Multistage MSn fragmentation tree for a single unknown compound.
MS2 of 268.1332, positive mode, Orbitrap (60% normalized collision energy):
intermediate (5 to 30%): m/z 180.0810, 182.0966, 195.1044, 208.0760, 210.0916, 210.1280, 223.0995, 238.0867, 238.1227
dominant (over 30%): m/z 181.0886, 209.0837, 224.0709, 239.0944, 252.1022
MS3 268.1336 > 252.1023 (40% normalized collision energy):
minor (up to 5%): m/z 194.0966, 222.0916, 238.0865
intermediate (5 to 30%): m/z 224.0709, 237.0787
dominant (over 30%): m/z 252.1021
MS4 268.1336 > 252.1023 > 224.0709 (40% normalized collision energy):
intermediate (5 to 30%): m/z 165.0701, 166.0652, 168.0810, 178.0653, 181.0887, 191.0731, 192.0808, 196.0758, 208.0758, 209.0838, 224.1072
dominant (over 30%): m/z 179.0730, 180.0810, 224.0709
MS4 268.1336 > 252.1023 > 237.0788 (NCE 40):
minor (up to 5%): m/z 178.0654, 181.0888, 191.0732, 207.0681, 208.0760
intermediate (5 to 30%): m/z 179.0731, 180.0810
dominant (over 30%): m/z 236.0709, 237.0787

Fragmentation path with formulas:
C17H18NO2+ -(CH4)-> C16H14NO2+ -(C2H4)-> C14H10NO2+
C17H18NO2+ -(CH4)-> C16H14NO2+ -(CH3)-> C15H11NO2+
Q: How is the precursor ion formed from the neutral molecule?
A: [M+H]+
Q: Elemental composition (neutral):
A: C17H17NO2
Q: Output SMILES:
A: CCc1cccc2c1N(C)Cc1cc3c(cc1-2)OCO3
Q: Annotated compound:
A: HLY78
